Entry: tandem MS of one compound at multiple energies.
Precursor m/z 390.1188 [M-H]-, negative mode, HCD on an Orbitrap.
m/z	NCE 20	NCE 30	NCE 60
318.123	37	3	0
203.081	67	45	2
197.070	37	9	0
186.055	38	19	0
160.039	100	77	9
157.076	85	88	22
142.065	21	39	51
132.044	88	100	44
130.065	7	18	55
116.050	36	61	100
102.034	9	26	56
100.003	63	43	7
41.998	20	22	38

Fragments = 157.076 C10H9N2-; 142.065 C10H8N-; 130.065 C9H8N-; 116.050 C8H6N-; 100.003 C3H2NO3-; 41.998 CNO-
Formula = C20H17N5O4
Smiles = O=C(Cn1nnc2ccccc2c1=O)NC(Cc1c[nH]c2ccccc12)C(=O)O
